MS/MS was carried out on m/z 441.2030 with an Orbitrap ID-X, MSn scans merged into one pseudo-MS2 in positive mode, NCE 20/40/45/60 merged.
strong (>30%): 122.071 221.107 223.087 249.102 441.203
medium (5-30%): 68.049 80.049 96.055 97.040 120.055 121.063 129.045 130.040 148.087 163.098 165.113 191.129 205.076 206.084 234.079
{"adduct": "[M+H]+", "neutral_mass": "440.1961", "formula": "C25H24N6O2", "fragments": "249.102 C16H13N2O+, 221.107 C15H13N2+, 122.071 C6H8N3+", "smiles": "CC(Oc1ccc(-c2cnc3ccccc3n2)cc1)C(=O)N1CCN(c2ncccn2)CC1", "name": "1-[4-(PYRIMIDIN-2-YL)PIPERAZIN-1-YL]-2-[4-(QUINOXALIN-2-YL)PHENOXY]PROPAN-1-ONE"}
